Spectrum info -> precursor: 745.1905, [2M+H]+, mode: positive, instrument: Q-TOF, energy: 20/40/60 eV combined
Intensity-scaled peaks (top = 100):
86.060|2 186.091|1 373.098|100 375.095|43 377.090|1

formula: C16H21ClN2O4S
name: 4-[4-chloro-3-(piperidine-1-carbonyl)benzenesulfonyl]morpholine
smiles: O=C(c1cc(S(=O)(=O)N2CCOCC2)ccc1Cl)N1CCCCC1
